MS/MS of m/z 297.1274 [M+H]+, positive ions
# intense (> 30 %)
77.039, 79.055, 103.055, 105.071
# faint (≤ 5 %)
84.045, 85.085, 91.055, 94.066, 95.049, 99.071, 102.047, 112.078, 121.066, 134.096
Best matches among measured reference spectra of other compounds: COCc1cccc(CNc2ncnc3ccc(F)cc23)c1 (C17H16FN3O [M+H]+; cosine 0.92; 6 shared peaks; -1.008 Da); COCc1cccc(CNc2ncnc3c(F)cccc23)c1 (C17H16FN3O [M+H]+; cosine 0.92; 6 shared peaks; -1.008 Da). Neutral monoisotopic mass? 296.1195. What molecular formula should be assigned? C14H20N2O3S. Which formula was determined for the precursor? C14H21N2O3S+. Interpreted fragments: 103.055 C8H7+, 79.055 C6H7+, 77.039 C6H5+. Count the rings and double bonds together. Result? 6. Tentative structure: CCc1ccccc1S(=O)(=O)NC1CCNC(=O)CC1. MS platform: Bruker timsTOF Pro 2. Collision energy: 60 eV. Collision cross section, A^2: 166.6.
